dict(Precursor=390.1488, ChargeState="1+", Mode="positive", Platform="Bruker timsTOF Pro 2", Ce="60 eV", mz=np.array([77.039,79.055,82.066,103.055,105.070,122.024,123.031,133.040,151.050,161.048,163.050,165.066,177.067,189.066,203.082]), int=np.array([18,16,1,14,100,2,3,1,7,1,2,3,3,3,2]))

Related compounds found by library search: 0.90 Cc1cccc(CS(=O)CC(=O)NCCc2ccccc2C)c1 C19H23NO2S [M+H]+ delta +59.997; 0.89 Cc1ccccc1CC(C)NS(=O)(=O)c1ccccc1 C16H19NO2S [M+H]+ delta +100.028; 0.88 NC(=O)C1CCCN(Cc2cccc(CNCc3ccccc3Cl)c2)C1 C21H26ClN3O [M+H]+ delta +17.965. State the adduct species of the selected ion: [M+H]+. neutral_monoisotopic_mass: 389.1409. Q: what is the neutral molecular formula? C19H23N3O4S. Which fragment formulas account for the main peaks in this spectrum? 189.066 C10H9N2O2+, 177.067 C9H9N2O2+, 151.050 C7H7N2O2+, 105.070 C8H9+, 103.055 C8H7+, 79.055 C6H7+, 77.039 C6H5+. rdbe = 10. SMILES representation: c1cc(C(=O)O)cnc1N1CCC(NS(=O)(=O)Cc2ccccc2C)CC1.
